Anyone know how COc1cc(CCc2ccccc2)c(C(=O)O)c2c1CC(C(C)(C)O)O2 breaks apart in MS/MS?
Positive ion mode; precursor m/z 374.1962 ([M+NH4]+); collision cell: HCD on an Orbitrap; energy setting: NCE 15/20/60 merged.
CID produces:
strong (>30%): 339.159
medium (5-30%): 91.054 105.070 201.055 267.102 321.149 357.171
weak (<5%): 103.054 161.060 173.060 189.055 191.086 237.091
